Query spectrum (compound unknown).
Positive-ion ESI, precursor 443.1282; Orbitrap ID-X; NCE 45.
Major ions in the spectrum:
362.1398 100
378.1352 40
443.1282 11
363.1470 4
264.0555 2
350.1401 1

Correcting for [M+H]+, the parent compound comes out at 443.1282 - 1.0073 = 442.1209 Da.
For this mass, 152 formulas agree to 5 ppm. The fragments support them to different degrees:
C19H23FN2O7S -0.2 ppm, 100%
C16H28Cl2N4O4S +0.2 ppm, 100%
C23H18N6O2S -0.6 ppm, 100%
C15H22N8O4S2 +0.9 ppm, 100%
Fragment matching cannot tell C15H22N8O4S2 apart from C23H18N6O2S; the correct formula is C23H18N6O2S (-0.6 ppm, RDBE 18).
Fragment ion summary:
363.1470 C23H17N5+, loss of H2NO2S
362.1398 C23H16N5+, loss of H3NO2S
Cleavage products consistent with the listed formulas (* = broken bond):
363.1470 *c1ccc(Nc2nc(-c3cccc(-c4ccccc4)c3)c3[nH]cnc3n2)cc1
362.1398 *c1ccc(Nc2nc(-c3cccc(-c4ccccc4)c3)c3[nH]cnc3n2)cc1
Taken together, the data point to CDK2 inhibitor 73 (C23H18N6O2S; NS(=O)(=O)c1ccc(Nc2nc(-c3cccc(-c4ccccc4)c3)c3[nH]cnc3n2)cc1).
